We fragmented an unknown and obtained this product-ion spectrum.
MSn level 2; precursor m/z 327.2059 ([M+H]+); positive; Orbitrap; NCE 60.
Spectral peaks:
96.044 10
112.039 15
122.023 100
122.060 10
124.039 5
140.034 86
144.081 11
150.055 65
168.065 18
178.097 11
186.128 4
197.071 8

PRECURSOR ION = C20H27N2O2+
FORMULA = C20H26N2O2
RDBE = 9
SMILES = CCOc1ncccc1C(=O)Nc1c(C(C)C)cccc1C(C)C
